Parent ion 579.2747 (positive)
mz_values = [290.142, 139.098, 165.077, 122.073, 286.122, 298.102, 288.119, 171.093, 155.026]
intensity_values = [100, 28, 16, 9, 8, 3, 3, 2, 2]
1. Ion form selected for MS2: [2M+H]+
2. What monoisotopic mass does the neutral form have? 289.1339
3. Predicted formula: C14H16FN5O
4. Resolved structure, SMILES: O=C(NCc1cccc(F)c1)NCc1nnc2n1CCC2
5. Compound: 1-[(3-fluorophenyl)methyl]-3-({5H,6H,7H-pyrrolo[2,1-c][1,2,4]triazol-3-yl}methyl)urea
6. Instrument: Bruker timsTOF Pro 2
7. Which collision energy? stepped 20/40/60 eV
8. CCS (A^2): 223.7
